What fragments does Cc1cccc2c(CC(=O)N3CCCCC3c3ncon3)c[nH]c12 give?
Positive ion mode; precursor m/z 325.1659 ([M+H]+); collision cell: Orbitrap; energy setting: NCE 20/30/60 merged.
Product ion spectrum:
m/z|relative abundance
56.0492|3
84.0804|62
143.0726|3
144.0805|100
154.0974|92
255.1493|3
325.1658|7
